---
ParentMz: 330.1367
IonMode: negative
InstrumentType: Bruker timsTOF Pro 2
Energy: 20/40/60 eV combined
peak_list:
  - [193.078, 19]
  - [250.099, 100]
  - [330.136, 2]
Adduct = [M-H]-
Formula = C19H17N5O
Groups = amide; benzene ring; imidazole; pyrazole
Smiles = CN(Cc1c[nH]cn1)C(=O)c1cc(-c2ccc3ccccc3c2)[nH]n1
